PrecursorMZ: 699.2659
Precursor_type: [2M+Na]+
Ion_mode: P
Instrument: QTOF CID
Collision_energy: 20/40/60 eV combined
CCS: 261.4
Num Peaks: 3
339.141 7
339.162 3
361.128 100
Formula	C18H18N4O3
Fragments	361.128 C18H18N4NaO3+
Smiles	CC(C)C(NC(=O)c1ccc2c(c1)OCO2)c1nnc2ccccn12
